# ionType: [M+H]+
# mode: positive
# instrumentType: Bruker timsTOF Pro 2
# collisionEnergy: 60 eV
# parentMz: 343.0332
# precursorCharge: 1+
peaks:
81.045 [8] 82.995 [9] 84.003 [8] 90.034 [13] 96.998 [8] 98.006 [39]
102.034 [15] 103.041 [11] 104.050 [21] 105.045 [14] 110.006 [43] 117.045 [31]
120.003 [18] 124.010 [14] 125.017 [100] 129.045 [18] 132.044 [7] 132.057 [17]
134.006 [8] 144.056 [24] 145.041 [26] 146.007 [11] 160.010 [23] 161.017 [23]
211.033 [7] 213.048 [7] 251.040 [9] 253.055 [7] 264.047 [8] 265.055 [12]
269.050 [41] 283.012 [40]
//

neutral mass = 342.0245
precursor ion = C15H11N4O2S2+
fragments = 283.012 C13H7N4S2+; 251.040 C13H7N4S+; 82.995 C4H3S+
neutral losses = C2H4O2 (acetic acid) to 283.012
formula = C15H10N4O2S2
rdbe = 13
groups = carboxylic acid; thioether; benzene ring; thiophene; pyrimidine
smiles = O=C(O)CSc1nc2ccccc2c2nc(-c3ccsc3)nn12
